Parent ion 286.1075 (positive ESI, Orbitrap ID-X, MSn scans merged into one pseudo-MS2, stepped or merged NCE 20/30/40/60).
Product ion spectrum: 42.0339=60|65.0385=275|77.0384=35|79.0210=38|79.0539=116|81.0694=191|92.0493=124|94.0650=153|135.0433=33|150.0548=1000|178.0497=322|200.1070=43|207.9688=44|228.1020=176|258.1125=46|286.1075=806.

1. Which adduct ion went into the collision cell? [M+H-H2O]+
2. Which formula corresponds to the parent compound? C16H17NO5
3. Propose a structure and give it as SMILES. Cc1cc2c(cc1NC(=O)C1CC=CCC1C(=O)O)OCO2
4. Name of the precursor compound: 6-[(6-methyl-1,3-benzodioxol-5-yl)carbamoyl]cyclohex-3-ene-1-carboxylic acid
